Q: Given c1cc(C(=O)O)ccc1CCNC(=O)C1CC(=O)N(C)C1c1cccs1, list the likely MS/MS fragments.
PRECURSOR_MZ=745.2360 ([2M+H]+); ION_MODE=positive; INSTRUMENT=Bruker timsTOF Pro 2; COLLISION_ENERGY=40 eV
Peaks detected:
#Ion m/z	norm. int.	label
182.064	0.10	C9H12NOS+
208.043	0.08	C10H10NO2S+
355.111	1.00	C19H19N2O3S+
CCS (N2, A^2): 258.5
